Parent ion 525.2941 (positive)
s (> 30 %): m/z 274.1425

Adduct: [2M+Na]+
Formula: C14H21NO3
Instrument: Bruker timsTOF Pro 2
Collision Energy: 40 eV
Ccs: 233.6
